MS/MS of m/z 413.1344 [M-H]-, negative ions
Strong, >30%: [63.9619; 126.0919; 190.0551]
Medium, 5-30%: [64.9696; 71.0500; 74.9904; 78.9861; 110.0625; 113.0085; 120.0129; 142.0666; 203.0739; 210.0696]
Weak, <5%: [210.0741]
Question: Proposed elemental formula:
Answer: C22H23FN2O3S
Question: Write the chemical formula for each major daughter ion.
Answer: 190.0551 C7H12NO3S-, 126.0919 C7H12NO-, 120.0129 C3H6NO2S-, 64.9696 HO2S-, 63.9619 O2S-
Question: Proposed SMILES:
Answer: O=C(CCc1c(-c2ccc(F)cc2)[nH]c2ccccc12)NC1CCS(=O)(=O)CC1
Question: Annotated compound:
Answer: N-(1,1-dioxo-1lambda6-thian-4-yl)-3-[2-(4-fluorophenyl)-1H-indol-3-yl]propanamide
Question: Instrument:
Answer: Bruker timsTOF Pro 2
Question: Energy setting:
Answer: 60 eV
Question: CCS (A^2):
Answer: 200.3
